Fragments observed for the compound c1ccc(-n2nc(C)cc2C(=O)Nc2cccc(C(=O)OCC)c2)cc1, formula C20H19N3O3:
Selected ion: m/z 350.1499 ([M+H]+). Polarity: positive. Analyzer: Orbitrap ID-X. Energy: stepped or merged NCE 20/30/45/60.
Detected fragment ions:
350.148[1.000] 322.118[0.148] [C18H16N3O3+] 304.108[0.486] [C18H14N3O2+] 236.094[0.058] 235.087[0.065] 185.071[0.631] [C11H9N2O+] 159.092[0.618] [C10H11N2+] 146.024[0.050] [C8H4NO2+] 136.039[0.050] [C7H6NO2+] 132.081[0.051] 130.065[0.054] 118.065[0.117] [C8H8N+] 117.057[0.052] [C8H7N+] 116.049[0.056] [C8H6N+] 96.081[0.116] 91.054[0.113] [C7H7+]
